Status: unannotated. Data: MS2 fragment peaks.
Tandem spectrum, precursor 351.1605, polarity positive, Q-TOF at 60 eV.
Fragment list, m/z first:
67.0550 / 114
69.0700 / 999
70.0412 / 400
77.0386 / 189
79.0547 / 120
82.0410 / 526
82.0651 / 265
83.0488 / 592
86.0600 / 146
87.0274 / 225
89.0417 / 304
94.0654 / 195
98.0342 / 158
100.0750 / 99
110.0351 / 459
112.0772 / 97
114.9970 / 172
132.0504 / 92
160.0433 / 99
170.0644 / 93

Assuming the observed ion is [M+H]+, M is 351.1605 - 1.0073 = 350.1532 Da.
Q: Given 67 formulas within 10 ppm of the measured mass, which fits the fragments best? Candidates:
C12H23FN6O3S -1.2 ppm, 100%
C15H22N6O2S +2.1 ppm, 100%
C13H27N4O3PS -2.6 ppm, 98%
C14H27ClN4O2S -3.1 ppm, 98%
Equal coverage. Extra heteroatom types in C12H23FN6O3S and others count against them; C15H22N6O2S stands (+2.1 ppm, RDBE 8).
Taking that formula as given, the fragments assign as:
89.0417 C4H9S+, loss of C11H14N6O2
87.0274 C4H7S+, loss of C11H16N6O2
83.0488 C5H7O+, loss of C10H16N6OS
82.0651 C5H8N+, loss of C10H15N5O2S
82.0410 C3H4N3+, loss of C12H19N3O2S
70.0412 C2H4N3+, loss of C13H19N3O2S
69.0700 C5H9+, loss of C10H14N6O2S
Taken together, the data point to CC(C)C(Sc1nnc(Cn2cncn2)o1)C(=O)NC1CCCC1 (C15H22N6O2S).
